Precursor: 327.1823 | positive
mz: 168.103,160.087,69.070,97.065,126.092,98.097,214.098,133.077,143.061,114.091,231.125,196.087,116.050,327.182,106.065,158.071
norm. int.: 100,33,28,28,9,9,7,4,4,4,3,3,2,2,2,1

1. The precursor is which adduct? [M+H]+
2. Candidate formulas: C12H28Cl2N6 (-0.7 ppm), C18H22N4O2 (+2.3 ppm), C13H23ClN8 (+4.9 ppm), C11H27N4O5P (+9.6 ppm); 33 CHNOPSFCl formulas within 10 ppm
3. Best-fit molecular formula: C18H22N4O2
4. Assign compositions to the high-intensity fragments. 168.103 C9H14NO2+, 160.087 C9H10N3+, 69.070 C5H9+
5. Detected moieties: amide; benzene ring; pyrazole
6. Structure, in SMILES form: O=C(CCNC(=O)C1CCCC1)Nc1cccc(-c2ccn[nH]2)c1
7. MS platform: Bruker timsTOF Pro 2
8. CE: 20/40/60 eV combined
9. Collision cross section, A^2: 180.6
